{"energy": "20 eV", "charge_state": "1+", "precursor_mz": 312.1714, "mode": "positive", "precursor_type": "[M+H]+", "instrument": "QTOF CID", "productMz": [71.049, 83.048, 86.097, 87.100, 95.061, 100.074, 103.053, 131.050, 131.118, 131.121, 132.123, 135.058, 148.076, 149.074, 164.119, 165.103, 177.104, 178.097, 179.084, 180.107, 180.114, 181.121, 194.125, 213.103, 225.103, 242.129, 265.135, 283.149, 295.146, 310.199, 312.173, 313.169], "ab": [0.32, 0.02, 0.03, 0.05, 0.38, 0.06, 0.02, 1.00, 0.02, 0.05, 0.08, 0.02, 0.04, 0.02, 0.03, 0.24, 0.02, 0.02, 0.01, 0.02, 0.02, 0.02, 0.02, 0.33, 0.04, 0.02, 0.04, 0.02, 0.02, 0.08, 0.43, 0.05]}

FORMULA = C18H21N3O2
GROUPS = secondary amine, benzene ring, furan, pyrazole
NAME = (2R,3S)-N-[(1-benzofuran-3-yl)methyl]-2-(1-methyl-1H-pyrazol-4-yl)oxan-3-amine
SMILES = Cn1cc(C2OCCCC2NCc2coc3ccccc23)cn1
